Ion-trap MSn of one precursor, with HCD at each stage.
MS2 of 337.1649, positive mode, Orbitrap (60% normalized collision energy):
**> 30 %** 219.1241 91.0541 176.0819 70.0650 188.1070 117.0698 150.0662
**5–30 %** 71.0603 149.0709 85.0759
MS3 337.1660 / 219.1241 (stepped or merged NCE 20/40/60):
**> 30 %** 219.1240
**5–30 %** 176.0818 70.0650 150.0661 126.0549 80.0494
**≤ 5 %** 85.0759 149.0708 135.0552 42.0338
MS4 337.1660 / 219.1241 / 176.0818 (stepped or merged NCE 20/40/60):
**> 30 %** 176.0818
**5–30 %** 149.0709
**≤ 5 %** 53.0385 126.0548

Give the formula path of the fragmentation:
C19H21N4O2+, minus C8H6O gives C11H15N4O+, minus C2H5N gives C9H10N3O+
ADDUCT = [M+H]+
FORMULA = C19H20N4O2
SMILES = Cc1ccc2oc(N3CCN(C(=O)Cc4ccccc4)CC3)nc2n1
